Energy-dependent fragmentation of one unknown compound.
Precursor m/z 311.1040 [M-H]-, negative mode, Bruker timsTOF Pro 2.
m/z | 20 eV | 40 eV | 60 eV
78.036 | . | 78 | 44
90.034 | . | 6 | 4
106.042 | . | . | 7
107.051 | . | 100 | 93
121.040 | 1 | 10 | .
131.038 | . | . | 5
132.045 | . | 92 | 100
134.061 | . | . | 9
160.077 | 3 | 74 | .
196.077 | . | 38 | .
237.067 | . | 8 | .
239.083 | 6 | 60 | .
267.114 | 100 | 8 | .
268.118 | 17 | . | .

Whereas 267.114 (C16H15N2O2-) is the most intense fragment under gentle conditions, 132.045 (C8H6NO-) prevails under harsh ones.
Q: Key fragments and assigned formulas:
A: 267.114 C16H15N2O2-; 239.083 C14H11N2O2-; 160.077 C10H10NO-; 132.045 C8H6NO-; 121.040 C6H5N2O-; 107.051 C7H7O-; 78.036 C5H4N-
Q: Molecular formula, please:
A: C17H16N2O4
Q: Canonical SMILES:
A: Cc1cccc2c1OCCC2NC(=O)c1cccc(C(=O)O)n1
